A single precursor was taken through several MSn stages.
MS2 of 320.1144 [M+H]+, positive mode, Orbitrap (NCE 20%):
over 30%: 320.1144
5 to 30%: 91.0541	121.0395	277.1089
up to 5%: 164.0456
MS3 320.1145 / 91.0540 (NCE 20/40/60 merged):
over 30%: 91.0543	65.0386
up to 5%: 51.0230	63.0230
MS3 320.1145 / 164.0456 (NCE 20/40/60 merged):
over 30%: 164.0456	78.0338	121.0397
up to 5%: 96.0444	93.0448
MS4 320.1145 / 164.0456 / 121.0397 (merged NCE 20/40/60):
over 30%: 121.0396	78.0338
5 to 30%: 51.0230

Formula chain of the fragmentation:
C17H14N5O2+, minus C10H7N5O2 gives C7H7+
C17H14N5O2+, minus C10H8N2 gives C7H6N3O2+, minus CHNO gives C6H5N2O+
1. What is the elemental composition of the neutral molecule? C17H13N5O2
2. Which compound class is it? Organooxygen compounds / Ethers
3. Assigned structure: O=c1nc(Oc2cnn(Cc3ccccc3)c2)[nH]c2cnccc12
